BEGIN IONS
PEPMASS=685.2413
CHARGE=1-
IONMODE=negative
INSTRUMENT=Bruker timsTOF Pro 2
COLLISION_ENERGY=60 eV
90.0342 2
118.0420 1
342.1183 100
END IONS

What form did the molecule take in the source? [2M-H]-. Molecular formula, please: C17H15F2N5O. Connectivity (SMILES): N1(c2ccc(F)cc2F)CCC(NC(=O)c2ccc3[nH]nnc3c2)C1. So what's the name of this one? N-[1-(2,4-difluorophenyl)pyrrolidin-3-yl]-1H-1,2,3-benzotriazole-5-carboxamide.
